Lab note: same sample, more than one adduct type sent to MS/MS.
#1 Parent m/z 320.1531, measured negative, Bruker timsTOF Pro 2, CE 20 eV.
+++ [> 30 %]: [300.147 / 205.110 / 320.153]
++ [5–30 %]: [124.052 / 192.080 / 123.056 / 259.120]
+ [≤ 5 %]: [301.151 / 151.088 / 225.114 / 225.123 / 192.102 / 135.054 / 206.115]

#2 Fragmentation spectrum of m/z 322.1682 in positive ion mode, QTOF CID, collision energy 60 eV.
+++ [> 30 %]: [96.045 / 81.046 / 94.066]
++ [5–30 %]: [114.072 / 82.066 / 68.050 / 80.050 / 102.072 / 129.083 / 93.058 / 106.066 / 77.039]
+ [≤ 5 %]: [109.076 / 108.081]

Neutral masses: 321.1604 from 320.1531 as [M-H]-, 321.1609 from 322.1682 as [M+H]+.
{"formula": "C15H20FN5O2", "fragments": "from the [M-H]- precursor, 300.147 C15H18N5O2-; 259.120 C13H15N4O2-; 205.110 C10H13N4O-; 124.052 C5H6N3O-; 123.056 C6H7N2O-", "smiles": "N(CC1CC(F)CN1Cc1cc(C)no1)C(=O)Cn1cccn1"}
